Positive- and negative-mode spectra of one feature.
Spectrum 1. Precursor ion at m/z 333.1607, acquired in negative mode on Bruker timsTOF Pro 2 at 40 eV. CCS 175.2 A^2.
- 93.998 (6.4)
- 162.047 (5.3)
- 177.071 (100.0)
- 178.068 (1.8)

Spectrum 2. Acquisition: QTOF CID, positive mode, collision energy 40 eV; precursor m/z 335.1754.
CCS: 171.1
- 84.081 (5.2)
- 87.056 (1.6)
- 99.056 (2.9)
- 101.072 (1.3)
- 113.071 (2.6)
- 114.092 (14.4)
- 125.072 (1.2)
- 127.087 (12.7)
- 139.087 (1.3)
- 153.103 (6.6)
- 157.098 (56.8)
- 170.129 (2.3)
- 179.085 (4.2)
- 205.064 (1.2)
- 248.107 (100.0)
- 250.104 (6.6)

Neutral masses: 334.1680 from 333.1607 as [M-H]-; 334.1681 from 335.1754 as [M+H]+.
- Which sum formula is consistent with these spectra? C13H26N4O4S
- Fragment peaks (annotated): from the [M-H]- precursor, 177.071 C6H13N2O2S-, 162.047 C5H10N2O2S-, 93.998 CH4NO2S-
- Enter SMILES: N(CCN1CCOCC1)C(=O)N1CCCC(NS(C)(=O)=O)C1
